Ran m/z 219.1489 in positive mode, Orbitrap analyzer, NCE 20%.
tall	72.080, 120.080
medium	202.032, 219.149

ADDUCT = [M+H]+
FORMULA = C13H18N2O
FRAGMENTS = 120.080 C8H10N+; 72.080 C4H10N+
DIAGNOSTIC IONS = 120.080 = phenylalanine immonium
GROUPS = lactam, secondary amine, benzene ring
NAME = (5R)-(+)-2,2,3-Trimethyl-5-benzyl-4-imidazolidinone
SMILES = CN1C(=O)C(Cc2ccccc2)NC1(C)C
